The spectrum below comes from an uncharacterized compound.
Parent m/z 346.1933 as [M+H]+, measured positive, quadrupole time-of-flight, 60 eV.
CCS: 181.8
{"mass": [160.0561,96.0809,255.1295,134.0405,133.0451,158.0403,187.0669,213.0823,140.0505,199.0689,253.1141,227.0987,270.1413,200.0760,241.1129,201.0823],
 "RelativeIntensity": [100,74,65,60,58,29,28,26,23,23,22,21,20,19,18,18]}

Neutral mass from [M+H]+: 346.1933 - 1.0073 = 345.1860 Da.
10 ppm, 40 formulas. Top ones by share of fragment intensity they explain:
C19H24FN3O2 +2.2 ppm, 96%
C9H22F3N9O2 +3.4 ppm, 69%
C12H21F2N9O +6.7 ppm, 67%
C14H27N5O3S +7.4 ppm, 87%
C14H22F3N7 -8.3 ppm, 77%
Formula C19H24FN3O2 matches the most product ion signal (+2.2 ppm, 9 rings plus double bonds).
Assign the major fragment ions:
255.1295 C16H16FN2+, loss of C3H9NO2
213.0823 C13H10FN2+, loss of C6H15NO2
199.0689 C12H8FN2+, loss of C7H17NO2
187.0669 C11H8FN2+, loss of C8H17NO2
160.0561 C10H7FN+, loss of C9H18N2O2
158.0403 C10H5FN+, loss of C9H20N2O2
96.0809 C6H10N+, loss of C13H15FN2O2
Substructures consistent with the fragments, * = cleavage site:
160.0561 *Cc1cc(*)c2cc(F)ccc2n1
158.0403 *Cc1cc(*)c2cc(F)ccc2n1
96.0809 *CC1CCCN(*)C1
We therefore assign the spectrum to COCc1cc(N2CCCC(CCC(N)=O)C2)c2cc(F)ccc2n1, a compound of formula C19H24FN3O2.
